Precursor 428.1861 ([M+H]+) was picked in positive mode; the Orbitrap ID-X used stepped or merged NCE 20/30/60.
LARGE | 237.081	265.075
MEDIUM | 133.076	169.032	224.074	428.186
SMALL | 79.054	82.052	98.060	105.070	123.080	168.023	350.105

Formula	C20H25N7O2S
Smiles	O=C(C1CCCN1c1nnc(N2CCCC2=O)s1)N1CCN(c2ccccn2)CC1
